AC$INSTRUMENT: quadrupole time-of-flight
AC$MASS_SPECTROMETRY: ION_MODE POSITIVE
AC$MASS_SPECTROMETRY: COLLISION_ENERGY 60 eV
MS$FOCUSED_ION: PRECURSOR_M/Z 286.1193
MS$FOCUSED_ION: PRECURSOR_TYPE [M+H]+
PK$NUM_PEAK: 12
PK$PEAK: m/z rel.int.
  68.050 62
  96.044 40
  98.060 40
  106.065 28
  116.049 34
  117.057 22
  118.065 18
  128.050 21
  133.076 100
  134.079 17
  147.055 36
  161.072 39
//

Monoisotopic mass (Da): 285.1113
Which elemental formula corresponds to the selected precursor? C15H16N3O3+
Determine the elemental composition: C15H15N3O3
Substructures: amide, lactam, benzene ring
Give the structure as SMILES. Cc1nc(C)c(C(=O)Nc2ccc3c(c2)CCC(=O)N3)o1
